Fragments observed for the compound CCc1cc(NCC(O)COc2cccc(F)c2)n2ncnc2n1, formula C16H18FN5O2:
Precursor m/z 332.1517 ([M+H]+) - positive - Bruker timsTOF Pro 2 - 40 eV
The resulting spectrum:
mz,intensity
103.0551,7
122.0716,14
123.0697,52
125.0405,8
137.0840,14
148.0752,43
150.0908,32
151.0558,9
164.0943,63
165.0777,8
175.0994,12
176.0953,61
177.1016,100
202.1092,45
204.1253,77
220.1204,11
332.1526,28
Ion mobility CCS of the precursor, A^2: 176.3
